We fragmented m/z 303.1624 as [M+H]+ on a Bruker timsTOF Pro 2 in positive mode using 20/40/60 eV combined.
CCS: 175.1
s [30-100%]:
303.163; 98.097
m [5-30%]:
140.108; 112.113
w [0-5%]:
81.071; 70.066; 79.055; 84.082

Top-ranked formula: C16H19FN4O. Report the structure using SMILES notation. C(C(=O)N1CCCCC1C)n1cc(-c2ccccc2F)nn1. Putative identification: 2-[4-(2-fluorophenyl)-1H-1,2,3-triazol-1-yl]-1-(2-methylpiperidin-1-yl)ethan-1-one.
